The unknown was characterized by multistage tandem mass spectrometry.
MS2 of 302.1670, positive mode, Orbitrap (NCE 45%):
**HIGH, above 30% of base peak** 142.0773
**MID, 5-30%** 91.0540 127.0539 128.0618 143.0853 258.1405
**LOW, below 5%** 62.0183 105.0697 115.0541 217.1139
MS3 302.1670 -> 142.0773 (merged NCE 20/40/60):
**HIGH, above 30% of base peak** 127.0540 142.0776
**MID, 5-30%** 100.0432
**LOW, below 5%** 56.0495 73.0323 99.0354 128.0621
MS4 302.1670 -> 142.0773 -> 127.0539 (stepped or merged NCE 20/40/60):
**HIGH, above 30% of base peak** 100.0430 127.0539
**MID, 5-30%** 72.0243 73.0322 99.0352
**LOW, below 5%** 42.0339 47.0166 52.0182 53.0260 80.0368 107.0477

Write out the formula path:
C17H21FN3O+ -(C11H12O)-> C6H9FN3+ -(CH3)-> C5H6FN3+
Q: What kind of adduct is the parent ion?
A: [M+H]+
Q: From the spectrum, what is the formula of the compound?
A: C17H20FN3O
Q: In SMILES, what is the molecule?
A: CCc1ncnc(NCC2(c3ccccc3)CC(O)C2)c1F
